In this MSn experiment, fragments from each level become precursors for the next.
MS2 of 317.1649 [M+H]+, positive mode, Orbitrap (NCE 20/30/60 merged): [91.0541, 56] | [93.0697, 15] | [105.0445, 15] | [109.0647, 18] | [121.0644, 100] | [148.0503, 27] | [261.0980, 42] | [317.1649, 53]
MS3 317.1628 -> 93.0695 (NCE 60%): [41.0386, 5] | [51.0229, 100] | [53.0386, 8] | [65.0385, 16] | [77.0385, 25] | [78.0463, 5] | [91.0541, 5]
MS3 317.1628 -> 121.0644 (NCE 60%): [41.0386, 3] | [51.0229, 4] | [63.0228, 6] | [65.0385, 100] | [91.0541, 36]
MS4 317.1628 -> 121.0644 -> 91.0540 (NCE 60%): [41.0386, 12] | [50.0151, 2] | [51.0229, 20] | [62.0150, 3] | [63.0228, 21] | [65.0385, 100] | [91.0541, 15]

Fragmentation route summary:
C18H22FN2O2+ -(C11H13FN2O2)-> C7H9+
C18H22FN2O2+ -(C10H13FN2O)-> C8H9O+ -(CH2O)-> C7H7+
Which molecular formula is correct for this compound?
C18H21FN2O2
What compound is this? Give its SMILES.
COc1ccccc1CN1CCC(COc2ccc(F)cn2)C1
Can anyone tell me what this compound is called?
5-fluoro-2-({1-[(2-methoxyphenyl)methyl]pyrrolidin-3-yl}methoxy)pyridine
